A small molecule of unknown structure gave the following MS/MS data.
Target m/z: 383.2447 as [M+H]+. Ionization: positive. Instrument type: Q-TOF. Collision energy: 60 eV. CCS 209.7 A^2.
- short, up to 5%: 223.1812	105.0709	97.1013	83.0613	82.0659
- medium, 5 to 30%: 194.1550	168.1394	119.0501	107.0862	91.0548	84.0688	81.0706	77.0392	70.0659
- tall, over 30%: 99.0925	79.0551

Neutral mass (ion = [M+H]+): 383.2447 - 1.0073 = 382.2374 Da.
The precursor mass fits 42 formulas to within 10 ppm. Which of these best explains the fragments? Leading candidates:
C22H30N4O2 +1.4 ppm, 100%
C19H31FN4O3 -1.6 ppm, 100%
C20H35N2O3P -2.9 ppm, 100%
C21H35ClN2O2 -3.4 ppm, 100%
C15H27FN10O +5.5 ppm, 100%
Rather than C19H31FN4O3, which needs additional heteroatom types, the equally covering C22H30N4O2 is selected (+1.4 ppm, RDBE 10).
Main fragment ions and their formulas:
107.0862 C8H11+, loss of C14H20N4O2
99.0925 C5H11N2+, loss of C17H20N2O2
91.0548 C7H7+, loss of C15H24N4O2
81.0706 C6H9+, loss of C16H22N4O2
79.0551 C6H7+, loss of C16H24N4O2
Fragment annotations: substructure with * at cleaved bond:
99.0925 *CN1CCN(*)CC1
91.0548 *c1ccccc1C
81.0706 *CC1CCCC1
79.0551 *c1ccccc1*
We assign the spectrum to 3-cyclopentyl-1-(4-{[5-(2-methylphenyl)-1,2,4-oxadiazol-3-yl]methyl}piperazin-1-yl)propan-1-one, formula C22H30N4O2, SMILES Cc1ccccc1-c1nc(CN2CCN(C(=O)CCC3CCCC3)CC2)no1.
